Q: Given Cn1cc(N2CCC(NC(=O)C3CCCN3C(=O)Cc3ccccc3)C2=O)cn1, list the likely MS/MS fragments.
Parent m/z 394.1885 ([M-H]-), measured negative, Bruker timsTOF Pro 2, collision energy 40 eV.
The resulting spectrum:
abundant, >30% | 276.146 [C13H18N5O2-] 139.088 [C7H11N2O-]
less abundant, 5-30% | 117.033
low abundance, <5% | 167.093 [C7H11N4O-]
